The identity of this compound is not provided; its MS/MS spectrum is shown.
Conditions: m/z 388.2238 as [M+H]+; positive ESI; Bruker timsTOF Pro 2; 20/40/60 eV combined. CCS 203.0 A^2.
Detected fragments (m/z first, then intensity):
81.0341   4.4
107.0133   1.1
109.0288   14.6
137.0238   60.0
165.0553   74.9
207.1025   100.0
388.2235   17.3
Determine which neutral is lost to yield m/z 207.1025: C9H15N3O. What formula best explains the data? C21H29N3O4. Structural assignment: CCCOc1ccc(C(=O)N2CCOC(Cn3cc(C)cn3)C2)cc1OCC.
